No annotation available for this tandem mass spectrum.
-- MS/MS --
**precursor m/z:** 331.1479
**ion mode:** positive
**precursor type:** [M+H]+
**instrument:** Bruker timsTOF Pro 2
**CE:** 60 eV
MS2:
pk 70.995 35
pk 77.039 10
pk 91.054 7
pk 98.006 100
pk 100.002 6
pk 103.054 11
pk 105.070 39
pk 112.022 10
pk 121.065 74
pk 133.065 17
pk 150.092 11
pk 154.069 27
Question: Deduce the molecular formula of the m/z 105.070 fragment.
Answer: C8H9+
Question: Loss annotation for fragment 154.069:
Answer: C10H11NO2
Question: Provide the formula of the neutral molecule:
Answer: C18H22N2O2S
Question: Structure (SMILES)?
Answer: CC(C)(C)c1nc(CC(=O)N2CCc3ccc(O)cc3C2)cs1
Question: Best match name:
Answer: 2-(2-tert-butyl-1,3-thiazol-4-yl)-1-(7-hydroxy-1,2,3,4-tetrahydroisoquinolin-2-yl)ethan-1-one
